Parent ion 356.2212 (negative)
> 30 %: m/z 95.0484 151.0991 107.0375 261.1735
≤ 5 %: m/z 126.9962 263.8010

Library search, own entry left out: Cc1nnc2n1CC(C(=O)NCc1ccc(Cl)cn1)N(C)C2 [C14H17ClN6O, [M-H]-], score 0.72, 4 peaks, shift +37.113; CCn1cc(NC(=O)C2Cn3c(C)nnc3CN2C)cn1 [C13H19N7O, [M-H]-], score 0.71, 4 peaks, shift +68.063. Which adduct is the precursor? [M-H]-. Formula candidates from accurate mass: C18H27N7O (+2.1 ppm), C14H32FN3O6 (+2.7 ppm), C14H33ClFN5O2 (-6.2 ppm), C20H36ClNS (+7.8 ppm); 25 CHNOPSFCl formulas within 10 ppm. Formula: C18H27N7O. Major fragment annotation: 261.1735 C14H21N4O-; 151.0991 C7H11N4-; 107.0375 C4H3N4-. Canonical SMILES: Cc1nnc2n1CC(C(=O)Nc1cn(C)nc1C1CCCCC1)N(C)C2. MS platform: Bruker timsTOF Pro 2. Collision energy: 60 eV. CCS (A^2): 217.2.
